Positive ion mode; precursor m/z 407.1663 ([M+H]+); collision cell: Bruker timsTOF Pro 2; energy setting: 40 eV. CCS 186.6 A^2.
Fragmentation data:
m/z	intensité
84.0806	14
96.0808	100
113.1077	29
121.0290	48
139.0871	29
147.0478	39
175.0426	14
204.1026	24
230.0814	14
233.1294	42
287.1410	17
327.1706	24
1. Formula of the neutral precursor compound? C20H26N2O5S
2. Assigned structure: CS(=O)(=O)CC1(CC(=O)N2CCC3(CC2)CNC(=O)c2ccccc2O3)CC1
